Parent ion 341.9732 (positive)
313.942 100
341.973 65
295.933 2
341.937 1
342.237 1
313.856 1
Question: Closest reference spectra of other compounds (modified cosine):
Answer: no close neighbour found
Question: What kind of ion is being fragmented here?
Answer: [M+H]+
Question: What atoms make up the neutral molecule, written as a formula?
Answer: C11H8IN3O2
Question: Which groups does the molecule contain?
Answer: ester; nitrile; pyridine; imidazole
Question: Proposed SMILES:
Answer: CCOC(=O)c1nc2c(C#N)cccn2c1I
Question: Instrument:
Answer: Orbitrap ID-X
Question: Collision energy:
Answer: 15% (normalized)
